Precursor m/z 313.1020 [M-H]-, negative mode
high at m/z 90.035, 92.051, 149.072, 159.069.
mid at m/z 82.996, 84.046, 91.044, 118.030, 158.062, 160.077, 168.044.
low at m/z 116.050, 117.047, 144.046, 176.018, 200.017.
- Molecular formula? C17H18N2O2S
- What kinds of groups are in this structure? amide, benzene ring, thiophene
- Which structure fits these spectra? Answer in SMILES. CN(Cc1ccsc1)C(=O)c1cccc(NC(=O)C2CC2)c1
- MS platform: Bruker timsTOF Pro 2
- CE: 60 eV
- Collision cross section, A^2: 177.5
